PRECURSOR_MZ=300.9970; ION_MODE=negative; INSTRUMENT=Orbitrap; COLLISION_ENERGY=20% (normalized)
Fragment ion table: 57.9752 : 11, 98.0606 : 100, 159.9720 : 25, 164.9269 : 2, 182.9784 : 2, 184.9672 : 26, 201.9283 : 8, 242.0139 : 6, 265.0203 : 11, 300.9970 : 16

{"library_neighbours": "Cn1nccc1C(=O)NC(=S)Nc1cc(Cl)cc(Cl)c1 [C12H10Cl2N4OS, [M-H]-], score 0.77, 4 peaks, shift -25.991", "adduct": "[M-H]-", "candidate_formulas": "C12H12Cl2N2OS (-1.5 ppm), C15H7FO4S (-2.1 ppm), C13HF3N4O2 (-2.9 ppm), C14H5F2N2O2P (-4.6 ppm); 35 CHNOPSFCl formulas within 5 ppm", "formula": "C12H12Cl2N2OS", "groups": "amide, aniline nitrogen, benzene ring, aryl chloride", "smiles": "O=C(NC(=S)Nc1ccc(Cl)cc1Cl)C1CCC1"}
